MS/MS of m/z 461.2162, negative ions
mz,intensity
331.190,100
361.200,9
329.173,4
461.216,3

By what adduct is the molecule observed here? [M-H]-. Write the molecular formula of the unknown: C25H34O8. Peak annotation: 361.200 C21H29O5-; 331.190 C20H27O4-; 329.173 C20H25O4-. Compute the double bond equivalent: 9. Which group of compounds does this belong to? Lipids and lipid-like molecules > Steroids and steroid derivatives > Pregnane steroids. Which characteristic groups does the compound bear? carboxylic acid, ester, ketone, alcohol, steroid-type tetracycle. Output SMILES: CC12CCC(=O)C=C1CCC1C2C(O)CC2(C)C1CCC2(O)C(=O)COC(=O)CCC(=O)O. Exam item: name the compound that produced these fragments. hydrocortisone hemisuccinate. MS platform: Orbitrap ID-X. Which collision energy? NCE 15.
